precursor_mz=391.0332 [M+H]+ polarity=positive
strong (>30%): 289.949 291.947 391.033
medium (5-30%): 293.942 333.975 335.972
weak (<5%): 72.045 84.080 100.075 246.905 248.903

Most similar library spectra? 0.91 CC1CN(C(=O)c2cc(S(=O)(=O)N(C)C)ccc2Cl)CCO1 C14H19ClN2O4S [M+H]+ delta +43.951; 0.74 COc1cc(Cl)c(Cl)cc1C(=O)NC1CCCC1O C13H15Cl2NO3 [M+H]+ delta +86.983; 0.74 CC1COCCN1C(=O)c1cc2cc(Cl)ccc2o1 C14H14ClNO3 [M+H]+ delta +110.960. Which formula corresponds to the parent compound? C14H19BrN2O4S. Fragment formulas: 333.975 C11H13BrNO4S+, 289.949 C9H9BrNO3S+. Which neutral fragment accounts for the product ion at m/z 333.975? C3H7N. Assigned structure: O=S(=O)(c1cc(C(=O)N2CCOC(C)C2)ccc1Br)N(C)C. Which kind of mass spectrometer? Bruker timsTOF Pro 2. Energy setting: 20 eV. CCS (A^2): 180.6.
